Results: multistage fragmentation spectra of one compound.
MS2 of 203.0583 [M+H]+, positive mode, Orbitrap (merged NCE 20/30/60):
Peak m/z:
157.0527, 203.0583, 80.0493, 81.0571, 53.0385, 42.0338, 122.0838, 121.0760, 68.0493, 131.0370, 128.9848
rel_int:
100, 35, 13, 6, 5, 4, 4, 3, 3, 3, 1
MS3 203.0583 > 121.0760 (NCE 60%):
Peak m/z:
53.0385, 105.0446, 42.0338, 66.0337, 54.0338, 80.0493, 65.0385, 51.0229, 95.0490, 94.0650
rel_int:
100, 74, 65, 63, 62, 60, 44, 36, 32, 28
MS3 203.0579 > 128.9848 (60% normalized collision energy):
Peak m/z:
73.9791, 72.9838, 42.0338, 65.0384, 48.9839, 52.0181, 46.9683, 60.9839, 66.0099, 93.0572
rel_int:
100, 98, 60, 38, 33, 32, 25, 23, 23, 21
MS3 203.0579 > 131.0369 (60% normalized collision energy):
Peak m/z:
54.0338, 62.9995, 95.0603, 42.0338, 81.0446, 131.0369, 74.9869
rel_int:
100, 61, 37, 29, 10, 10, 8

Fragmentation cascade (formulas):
C8H12ClN2O2+ -(CH3ClO2)-> C7H9N2+
C8H12ClN2O2+ -(C3H4O2)-> C5H8ClN2+
1. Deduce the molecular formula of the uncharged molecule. C8H11ClN2O2
2. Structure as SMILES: Cc1nn(C(C)C(=O)O)c(C)c1Cl
3. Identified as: 2-(4-chloro-3,5-dimethyl-1H-pyrazol-1-yl)propanoic acid
